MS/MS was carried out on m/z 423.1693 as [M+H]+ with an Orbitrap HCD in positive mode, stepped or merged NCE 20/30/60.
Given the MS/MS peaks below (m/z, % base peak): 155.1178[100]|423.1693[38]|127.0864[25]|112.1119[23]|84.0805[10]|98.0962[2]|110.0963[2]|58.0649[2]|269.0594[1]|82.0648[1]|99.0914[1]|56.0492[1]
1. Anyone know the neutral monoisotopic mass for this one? 422.1624
2. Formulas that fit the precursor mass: C19H26N4O5S (-0.9 ppm), C12H29ClFN6O5P (+2.5 ppm), C18H31Cl2F3O3 (+4.2 ppm), C15H19F5N8O (+4.3 ppm), C15H28F2O11 (+4.9 ppm); 94 CHNOPSFCl formulas within 5 ppm
3. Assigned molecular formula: C19H26N4O5S
4. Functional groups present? amide; sulfone; methoxy; tertiary amine; benzene ring; pyrrolidine
5. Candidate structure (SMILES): CCN1CCCC1CNC(=O)c1nc(CCS(=O)(=O)c2ccc(OC)cc2)no1
6. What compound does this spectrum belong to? N-[(1-ETHYLPYRROLIDIN-2-YL)METHYL]-3-[2-(4-METHOXYBENZENESULFONYL)ETHYL]-1,2,4-OXADIAZOLE-5-CARBOXAMIDE
